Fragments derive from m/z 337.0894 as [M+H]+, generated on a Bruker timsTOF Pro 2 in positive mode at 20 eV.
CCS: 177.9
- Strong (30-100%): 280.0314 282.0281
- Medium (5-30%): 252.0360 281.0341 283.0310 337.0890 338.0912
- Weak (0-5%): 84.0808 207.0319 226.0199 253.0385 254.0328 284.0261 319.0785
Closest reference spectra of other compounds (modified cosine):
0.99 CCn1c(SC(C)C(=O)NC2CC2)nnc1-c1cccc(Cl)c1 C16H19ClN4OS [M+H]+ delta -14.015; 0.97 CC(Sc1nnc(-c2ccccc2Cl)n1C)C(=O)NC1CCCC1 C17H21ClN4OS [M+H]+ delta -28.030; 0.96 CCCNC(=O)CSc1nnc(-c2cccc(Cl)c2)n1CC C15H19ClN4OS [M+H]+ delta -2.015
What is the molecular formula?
C15H17ClN4OS
Q: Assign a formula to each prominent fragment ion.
280.0314 C12H11ClN3OS+, 252.0360 C11H11ClN3S+
Write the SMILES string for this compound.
CC(Sc1nnc(-c2ccccc2Cl)n1C)C(=O)NC1CC1
Name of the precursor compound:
2-{[5-(2-chlorophenyl)-4-methyl-4H-1,2,4-triazol-3-yl]sulfanyl}-N-cyclopropylpropanamide
